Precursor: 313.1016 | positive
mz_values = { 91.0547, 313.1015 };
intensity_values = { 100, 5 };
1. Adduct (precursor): [M+H]+
2. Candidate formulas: C8H18FN6O2PS (+3.1 ppm), C17H16N2O2S (+3.4 ppm), C12H16F4N2OS (+7.6 ppm), C11H18ClF5O2 (+8.9 ppm), C9H15ClF2N6O2 (+9.7 ppm); 58 CHNOPSFCl formulas within 10 ppm
3. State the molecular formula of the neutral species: C17H16N2O2S
4. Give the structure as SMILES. COc1cccc(Cc2nnc(SCc3ccccc3)o2)c1
5. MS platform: Bruker timsTOF Pro 2
6. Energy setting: 20/40/60 eV combined
7. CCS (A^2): 248.2
